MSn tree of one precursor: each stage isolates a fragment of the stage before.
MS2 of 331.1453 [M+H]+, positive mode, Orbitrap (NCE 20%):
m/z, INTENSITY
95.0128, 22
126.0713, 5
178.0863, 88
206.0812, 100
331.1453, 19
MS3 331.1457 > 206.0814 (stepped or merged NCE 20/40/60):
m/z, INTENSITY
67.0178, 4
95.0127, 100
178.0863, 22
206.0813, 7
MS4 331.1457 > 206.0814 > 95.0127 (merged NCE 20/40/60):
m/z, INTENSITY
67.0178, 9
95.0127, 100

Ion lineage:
C18H20FN2O3+ -(C7H8FN)-> C11H12NO3+ -(C6H9NO)-> C5H3O2+
{"formula": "C18H19FN2O3", "smiles": "CN(C(=O)C1CCN(C(=O)c2ccoc2)CC1)c1ccccc1F"}
